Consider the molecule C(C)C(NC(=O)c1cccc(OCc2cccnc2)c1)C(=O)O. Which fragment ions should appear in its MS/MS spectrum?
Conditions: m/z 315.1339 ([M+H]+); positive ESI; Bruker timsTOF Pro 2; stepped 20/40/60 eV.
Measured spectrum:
- 92.0506 (Intensität 264)
- 93.0581 (Intensität 94)
- 156.0816 (Intensität 137)
- 184.0764 (Intensität 74)
- 212.0713 (Intensität 999)
- 230.0818 (Intensität 59)
- 269.1289 (Intensität 53)
- 315.1344 (Intensität 180)
